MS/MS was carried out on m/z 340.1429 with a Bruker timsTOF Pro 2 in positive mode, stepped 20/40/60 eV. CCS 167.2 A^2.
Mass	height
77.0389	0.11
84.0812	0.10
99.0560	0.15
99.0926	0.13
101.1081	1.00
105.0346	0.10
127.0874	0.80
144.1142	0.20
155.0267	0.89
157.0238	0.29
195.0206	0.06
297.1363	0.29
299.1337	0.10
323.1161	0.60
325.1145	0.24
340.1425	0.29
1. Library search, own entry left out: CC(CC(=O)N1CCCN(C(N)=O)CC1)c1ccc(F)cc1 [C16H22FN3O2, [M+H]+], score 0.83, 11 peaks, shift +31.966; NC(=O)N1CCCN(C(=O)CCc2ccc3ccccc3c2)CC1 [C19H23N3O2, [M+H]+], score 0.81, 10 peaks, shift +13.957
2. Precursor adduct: [M+H]+
3. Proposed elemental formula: C16H22ClN3O3
4. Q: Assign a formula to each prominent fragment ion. 323.1161 C16H20ClN2O3+, 297.1363 C15H22ClN2O2+, 155.0267 C8H8ClO+, 127.0874 C6H11N2O+, 101.1081 C5H13N2+
5. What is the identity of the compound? 4-[3-(3-chloro-4-methoxyphenyl)propanoyl]-1,4-diazepane-1-carboxamide
6. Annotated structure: C(Cc1ccc(OC)c(Cl)c1)C(=O)N1CCCN(C(N)=O)CC1
